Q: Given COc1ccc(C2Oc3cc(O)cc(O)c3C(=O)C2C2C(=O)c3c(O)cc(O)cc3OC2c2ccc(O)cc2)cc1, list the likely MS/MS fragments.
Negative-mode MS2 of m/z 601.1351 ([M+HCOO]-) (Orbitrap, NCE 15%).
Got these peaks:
125.024 29 C6H5O3-
211.060 60
429.095 8 C25H17O7-
555.128 100 C31H23O10-
